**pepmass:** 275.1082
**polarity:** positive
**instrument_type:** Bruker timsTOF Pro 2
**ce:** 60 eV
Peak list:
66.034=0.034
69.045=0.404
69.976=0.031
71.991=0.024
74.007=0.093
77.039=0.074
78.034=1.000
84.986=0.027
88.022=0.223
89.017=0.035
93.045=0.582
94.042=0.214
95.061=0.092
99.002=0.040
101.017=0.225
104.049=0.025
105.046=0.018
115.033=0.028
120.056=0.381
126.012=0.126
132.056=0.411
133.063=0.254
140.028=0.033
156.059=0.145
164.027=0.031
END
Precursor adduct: [M+H]+. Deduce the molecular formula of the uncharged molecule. C12H14N6S. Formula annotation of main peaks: 133.063 C7H7N3+, 132.056 C7H6N3+, 120.056 C6H6N3+. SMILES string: n1nc2ccccn2c1CN(C)c1nc(CC)ns1.
